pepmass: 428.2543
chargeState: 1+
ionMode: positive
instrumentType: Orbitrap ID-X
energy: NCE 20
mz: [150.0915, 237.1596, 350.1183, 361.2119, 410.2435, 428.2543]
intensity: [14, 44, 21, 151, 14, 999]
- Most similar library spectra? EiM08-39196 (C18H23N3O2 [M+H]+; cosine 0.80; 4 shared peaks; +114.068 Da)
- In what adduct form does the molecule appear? [M+H]+
- Which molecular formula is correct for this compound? C24H33N3O4
- Looking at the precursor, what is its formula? C24H34N3O4+
- Proposed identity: EiM08-39186
- SMILES: COc1ccccc1OCCN1CCN(C(=O)CC2(n3cccc3)CCOCC2)CC1
